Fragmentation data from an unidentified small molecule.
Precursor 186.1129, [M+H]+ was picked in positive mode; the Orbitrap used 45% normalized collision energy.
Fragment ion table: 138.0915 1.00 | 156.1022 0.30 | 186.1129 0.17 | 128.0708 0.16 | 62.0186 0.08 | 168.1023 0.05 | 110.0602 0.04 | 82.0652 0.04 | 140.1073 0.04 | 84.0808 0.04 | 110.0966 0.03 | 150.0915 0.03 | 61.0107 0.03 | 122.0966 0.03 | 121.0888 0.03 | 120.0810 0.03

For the [M+H]+ case the neutral comes to 186.1129 - 1.0073 = 185.1056 Da.
Exactly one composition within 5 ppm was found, C9H15NO3, at +2.3 ppm and RDBE 3.
Reading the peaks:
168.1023 C9H14NO2+, loss of water (H2O)
156.1022 C8H14NO2+, loss of formaldehyde (CH2O)
140.1073 C8H14NO+, loss of CH2O2
138.0915 C8H12NO+, loss of CH4O2
128.0708 C6H10NO2+, loss of C3H6O
110.0602 C6H8NO+, loss of C3H8O2
82.0652 C5H8N+, loss of C4H8O3
Product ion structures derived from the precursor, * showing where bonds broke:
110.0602 *C(=O)C1CCN(*)CC1
82.0652 *C1CCN(*)CC1
Spectrum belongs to prima-1 (C9H15NO3); structure given as O=C1C2CCN(CC2)C1(CO)CO.
Identify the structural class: Quinuclidones
